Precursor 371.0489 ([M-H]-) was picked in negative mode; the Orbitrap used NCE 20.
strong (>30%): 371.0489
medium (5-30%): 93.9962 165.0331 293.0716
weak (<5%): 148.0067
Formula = C13H16N4O5S2
Fragments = 293.0716 C12H13N4O3S-; 165.0331 C4H9N2O3S-; 93.9962 CH4NO2S-
Groups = amide; sulfonamide; thiophene
Smiles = CS(=O)(=O)NC(=O)CCNC(=O)CCc1nc(-c2ccsc2)no1
